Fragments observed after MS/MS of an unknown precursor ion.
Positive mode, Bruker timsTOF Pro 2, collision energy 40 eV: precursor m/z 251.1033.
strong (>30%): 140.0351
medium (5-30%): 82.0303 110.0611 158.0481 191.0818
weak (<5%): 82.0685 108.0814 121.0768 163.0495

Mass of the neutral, [M+H]+ basis: 251.1033 - 1.0073 = 250.0960 Da
Formula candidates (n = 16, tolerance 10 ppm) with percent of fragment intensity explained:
C12H14N2O4 +2.7 ppm, 97%
C10H16F2N2OS +3.5 ppm, 80%
C7H15ClN6O2 +6.1 ppm, 95%
C10H11FN6O -7.3 ppm, 31%
Coverage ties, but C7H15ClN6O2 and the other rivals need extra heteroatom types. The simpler C12H14N2O4 is right (+2.7 ppm; RDBE 7).
What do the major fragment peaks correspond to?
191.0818 C10H11N2O2+, loss of C2H4O2
158.0481 C9H6N2O+, loss of C3H9O3
140.0351 C6H6NO3+, loss of C6H9NO
110.0611 C6H8NO+, loss of C6H7NO3
82.0303 C4H4NO+, loss of C8H11NO3
Pieces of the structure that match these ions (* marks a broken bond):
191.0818 *c1cc(CC(=O)NC2CC3(*)CC23)no1
82.0303 *c1cc(C)on1
Identified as Cc1cc(CC(=O)NC2CC3(C(=O)O)CC23)no1 (molecular formula C12H14N2O4).
